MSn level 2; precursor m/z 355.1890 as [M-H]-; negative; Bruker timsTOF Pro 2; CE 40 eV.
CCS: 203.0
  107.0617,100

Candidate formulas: C18H24N6O2 (+0.6 ppm), C10H28N8O4S (+2.4 ppm), C14H32N2O6S (-5.1 ppm), C22H28O4 (-7.0 ppm), C16H23F3N6 (+7.4 ppm); 48 CHNOPSFCl formulas within 10 ppm. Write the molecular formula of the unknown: C18H24N6O2. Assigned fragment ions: 107.0617 C6H7N2-. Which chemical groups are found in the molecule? urea; pyridine; piperidine. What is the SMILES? CCn1ccnc(N2CCC(NC(=O)Nc3ccnc(C)c3)CC2)c1=O. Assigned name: 3-[1-(4-ethyl-3-oxo-3,4-dihydropyrazin-2-yl)piperidin-4-yl]-1-(2-methylpyridin-4-yl)urea.
